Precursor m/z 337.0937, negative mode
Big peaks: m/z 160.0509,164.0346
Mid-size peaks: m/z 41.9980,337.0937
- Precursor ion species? [M-H]-
- Which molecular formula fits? C17H14N4O4
- Functional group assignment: amide; benzene ring; pyrazole; pyrimidine
- What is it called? 7-(1,3-benzodioxol-5-ylcarbonyl)-5,6,7,8-tetrahydropyrazolo[1,5-a]pyrido[4,3-d]pyrimidin-9(1H)-one
- What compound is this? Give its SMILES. c1c(C(=O)N2CCc3nc4cc[nH]n4c(=O)c3C2)ccc2c1OCO2
- Which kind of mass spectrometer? Orbitrap ID-X
- Which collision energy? NCE 45%
